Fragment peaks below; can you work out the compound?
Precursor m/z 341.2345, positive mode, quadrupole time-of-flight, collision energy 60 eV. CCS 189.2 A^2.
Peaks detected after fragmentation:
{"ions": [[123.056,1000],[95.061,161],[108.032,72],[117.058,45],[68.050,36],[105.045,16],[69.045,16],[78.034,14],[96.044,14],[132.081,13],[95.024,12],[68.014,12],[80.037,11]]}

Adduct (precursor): [M+H]+. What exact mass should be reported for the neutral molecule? 340.2263. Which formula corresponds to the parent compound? C20H28N4O. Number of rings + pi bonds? 9. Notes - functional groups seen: amide, pyridine, pyrazole. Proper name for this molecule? 5-ethyl-1-(pentan-3-yl)-N-{[1-(pyridin-2-yl)cyclopropyl]methyl}-1H-pyrazole-4-carboxamide. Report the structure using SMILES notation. CCc1c(C(=O)NCC2(c3ccccn3)CC2)cnn1C(CC)CC.
